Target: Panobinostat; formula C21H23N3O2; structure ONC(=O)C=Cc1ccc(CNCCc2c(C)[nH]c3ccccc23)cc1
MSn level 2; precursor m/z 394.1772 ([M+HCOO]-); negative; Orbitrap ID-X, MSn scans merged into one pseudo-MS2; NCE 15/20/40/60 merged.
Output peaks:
high | 348.1702 [C21H22N3O2-]
mid | 57.9931 [CNO2-] 277.1699 [C19H21N2-] 304.1807 [C20H22N3-]
low | 41.9982 [CNO-] 130.0655 160.0524
